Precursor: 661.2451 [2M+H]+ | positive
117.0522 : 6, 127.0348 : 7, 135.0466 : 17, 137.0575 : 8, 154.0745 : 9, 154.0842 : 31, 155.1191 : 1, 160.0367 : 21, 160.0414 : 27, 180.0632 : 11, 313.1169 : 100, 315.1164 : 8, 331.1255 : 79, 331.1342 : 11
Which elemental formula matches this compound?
C15H17F3N2O3
Determine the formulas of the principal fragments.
180.0632 C7H9F3NO+, 160.0367 C7H5F3N+, 154.0842 C6H11F3N+
Enter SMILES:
O=C(O)c1cccc(CNC(=O)N2CCCC(C(F)(F)F)C2)c1
Which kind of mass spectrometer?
Bruker timsTOF Pro 2
Energy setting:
60 eV
Collision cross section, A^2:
232.0
